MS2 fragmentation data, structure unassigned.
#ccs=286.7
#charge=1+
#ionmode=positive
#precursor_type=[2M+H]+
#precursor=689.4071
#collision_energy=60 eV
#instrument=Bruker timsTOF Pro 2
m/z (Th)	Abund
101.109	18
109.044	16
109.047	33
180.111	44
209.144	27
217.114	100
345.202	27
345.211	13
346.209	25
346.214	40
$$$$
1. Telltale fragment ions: 109.044 = fluorobenzyl
2. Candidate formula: C19H25FN4O
3. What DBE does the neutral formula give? 9
4. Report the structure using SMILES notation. Cc1n[nH]c(C)c1CC(=O)N1CCN(Cc2ccc(F)cc2)CC1C
